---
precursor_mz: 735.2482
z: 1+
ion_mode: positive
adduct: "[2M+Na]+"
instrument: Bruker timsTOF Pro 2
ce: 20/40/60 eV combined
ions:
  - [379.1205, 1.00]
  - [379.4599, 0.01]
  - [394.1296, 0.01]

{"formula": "C18H20N4O2S"}
